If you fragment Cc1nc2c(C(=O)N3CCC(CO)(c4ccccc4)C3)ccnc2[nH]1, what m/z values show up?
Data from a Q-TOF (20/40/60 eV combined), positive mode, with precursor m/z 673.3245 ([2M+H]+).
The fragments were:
BIG PEAKS (above 30% of base peak): 337.166
MID-SIZE PEAKS (5-30%): 160.051 178.061
SMALL PEAKS (below 5%): 160.115
Collision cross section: 257.7
